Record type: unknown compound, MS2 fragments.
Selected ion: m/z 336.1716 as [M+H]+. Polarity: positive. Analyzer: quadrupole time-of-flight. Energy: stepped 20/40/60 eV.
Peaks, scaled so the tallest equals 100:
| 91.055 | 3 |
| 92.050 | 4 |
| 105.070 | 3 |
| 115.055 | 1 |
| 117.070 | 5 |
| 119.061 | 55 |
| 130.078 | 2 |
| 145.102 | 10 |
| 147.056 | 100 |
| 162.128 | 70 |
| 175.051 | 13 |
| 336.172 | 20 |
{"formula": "C20H21N3O2", "smiles": "CCC1Cc2ccccc2CN1C(=O)Cn1c(=O)[nH]c2ccccc21", "name": "1-[2-(3-ethyl-1,2,3,4-tetrahydroisoquinolin-2-yl)-2-oxoethyl]-2,3-dihydro-1H-1,3-benzodiazol-2-one"}
